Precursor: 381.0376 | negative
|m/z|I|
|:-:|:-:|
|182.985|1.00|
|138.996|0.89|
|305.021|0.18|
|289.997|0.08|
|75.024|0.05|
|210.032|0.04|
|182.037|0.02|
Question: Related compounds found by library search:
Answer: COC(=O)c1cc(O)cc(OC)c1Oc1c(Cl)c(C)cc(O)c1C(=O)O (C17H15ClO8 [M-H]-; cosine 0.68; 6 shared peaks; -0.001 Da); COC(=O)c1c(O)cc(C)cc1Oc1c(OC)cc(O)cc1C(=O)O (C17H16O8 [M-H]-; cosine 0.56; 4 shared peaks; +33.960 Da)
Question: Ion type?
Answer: [M-H]-
Question: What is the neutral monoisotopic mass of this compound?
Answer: 382.0455
Question: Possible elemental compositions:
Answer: C19H6N6O4 (-0.5 ppm), C17H15ClO8 (-1.8 ppm), C12H8F6N6S (+3.5 ppm); 106 CHNOPSFCl formulas within 5 ppm
Question: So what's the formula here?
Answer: C17H15ClO8
Question: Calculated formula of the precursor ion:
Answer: C17H14ClO8-
Question: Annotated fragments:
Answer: 305.021 C15H10ClO5-; 289.997 C14H7ClO5-; 182.985 C8H4ClO3-; 138.996 C7H4ClO-; 75.024 C6H3-
Question: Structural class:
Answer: Diphenylethers
Question: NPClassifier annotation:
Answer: Polyketides / Diphenyl ethers (DPEs) / Fungal DPEs
Question: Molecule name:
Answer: Isodihydromaldoxin
Question: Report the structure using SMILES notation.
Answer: COC(=O)c1cc(O)cc(OC)c1Oc1cc(C)c(Cl)c(O)c1C(=O)O
Question: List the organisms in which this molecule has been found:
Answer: Aspergillus flavipes
Question: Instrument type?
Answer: Orbitrap ID-X, MSn scans merged into one pseudo-MS2
Question: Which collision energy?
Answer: merged NCE 15/20/40/60
